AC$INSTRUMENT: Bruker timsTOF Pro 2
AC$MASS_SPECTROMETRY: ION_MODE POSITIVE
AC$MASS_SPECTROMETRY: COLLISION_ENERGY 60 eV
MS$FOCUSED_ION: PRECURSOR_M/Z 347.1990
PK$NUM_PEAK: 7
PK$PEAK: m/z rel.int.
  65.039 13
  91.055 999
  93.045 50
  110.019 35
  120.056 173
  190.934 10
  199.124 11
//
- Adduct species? [M+H]+
- Chemical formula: C20H22N6
- Structure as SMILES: N(Cc1c(C)nn(Cc2ccccc2)c1C)Cc1nnc2ccccn12
